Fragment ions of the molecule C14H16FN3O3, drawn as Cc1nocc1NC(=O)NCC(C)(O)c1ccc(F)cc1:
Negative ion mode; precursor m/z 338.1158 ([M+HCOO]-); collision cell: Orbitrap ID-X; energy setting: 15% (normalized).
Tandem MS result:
# HIGH (over 30%)
292.109
# MID (5 to 30%)
99.019,194.061,251.082
